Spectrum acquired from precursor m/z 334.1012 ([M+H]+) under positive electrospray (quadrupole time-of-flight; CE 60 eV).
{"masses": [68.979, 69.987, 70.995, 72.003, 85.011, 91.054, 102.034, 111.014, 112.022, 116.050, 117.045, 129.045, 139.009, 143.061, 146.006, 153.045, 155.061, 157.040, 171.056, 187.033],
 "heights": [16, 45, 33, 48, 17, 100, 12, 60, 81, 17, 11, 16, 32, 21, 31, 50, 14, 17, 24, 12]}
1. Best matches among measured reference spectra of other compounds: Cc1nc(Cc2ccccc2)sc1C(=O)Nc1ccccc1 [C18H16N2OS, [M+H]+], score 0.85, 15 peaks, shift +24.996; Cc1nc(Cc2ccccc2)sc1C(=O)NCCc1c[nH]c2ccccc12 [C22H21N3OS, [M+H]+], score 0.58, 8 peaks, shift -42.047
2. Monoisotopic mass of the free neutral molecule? 333.0936
3. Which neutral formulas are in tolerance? C19H15N3OS (+1.0 ppm), C16H16FN3O2S (-2.4 ppm), C14H10F3N7 (-3.2 ppm); 73 CHNOPSFCl formulas within 10 ppm
4. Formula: C19H15N3OS
5. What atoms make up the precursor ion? C19H16N3OS+
6. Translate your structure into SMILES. Cc1nc(Cc2ccccc2)sc1C(=O)Nc1cccc(C#N)c1
